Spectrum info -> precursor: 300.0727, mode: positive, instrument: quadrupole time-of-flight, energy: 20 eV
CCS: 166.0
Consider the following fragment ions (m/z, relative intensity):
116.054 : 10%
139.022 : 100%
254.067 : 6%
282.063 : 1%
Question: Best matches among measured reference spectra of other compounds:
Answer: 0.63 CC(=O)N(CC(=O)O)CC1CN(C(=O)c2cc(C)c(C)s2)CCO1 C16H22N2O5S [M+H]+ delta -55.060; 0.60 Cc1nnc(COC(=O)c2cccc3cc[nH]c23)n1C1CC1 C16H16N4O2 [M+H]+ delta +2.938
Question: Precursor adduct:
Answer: [M+H]+
Question: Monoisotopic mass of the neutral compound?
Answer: 299.0650
Question: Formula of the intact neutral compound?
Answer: C13H17NO3S2
Question: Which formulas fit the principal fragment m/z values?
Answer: 254.067 C12H16NOS2+; 139.022 C7H7OS+; 116.054 C5H10NS+
Question: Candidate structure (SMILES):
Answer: CCc1ccc(C(=O)NC2(C(=O)O)CCSCC2)s1
